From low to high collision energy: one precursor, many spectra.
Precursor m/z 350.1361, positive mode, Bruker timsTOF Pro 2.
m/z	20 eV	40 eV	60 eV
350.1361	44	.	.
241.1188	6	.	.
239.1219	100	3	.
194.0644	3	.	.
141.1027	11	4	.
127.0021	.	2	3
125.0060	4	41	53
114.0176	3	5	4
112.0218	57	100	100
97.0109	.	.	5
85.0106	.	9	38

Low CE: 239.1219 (C12H19N2OS+) most intense. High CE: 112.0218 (C5H6NS+) most intense.
Q: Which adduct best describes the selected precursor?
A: [M+H]+
Q: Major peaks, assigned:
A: 239.1219 C12H19N2OS+, 141.1027 C7H13N2O+, 112.0218 C5H6NS+, 85.0106 C4H5S+
Q: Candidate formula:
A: C17H23N3OS2
Q: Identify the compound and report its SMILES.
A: Cc1ccsc1C(=O)N1CCC(CN(C)Cc2scnc2C)C1
